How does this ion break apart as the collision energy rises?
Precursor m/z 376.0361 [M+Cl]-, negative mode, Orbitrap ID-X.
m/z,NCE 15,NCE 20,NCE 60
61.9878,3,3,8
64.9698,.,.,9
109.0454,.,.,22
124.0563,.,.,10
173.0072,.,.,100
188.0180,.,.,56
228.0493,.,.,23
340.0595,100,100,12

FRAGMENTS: 340.0595 C14H15FN3O2S2-, 109.0454 C7H6F-
FORMULA: C14H16FN3O2S2
SMILES: Cc1cc(S(=O)(=O)NC2CCN(c3nccs3)C2)ccc1F
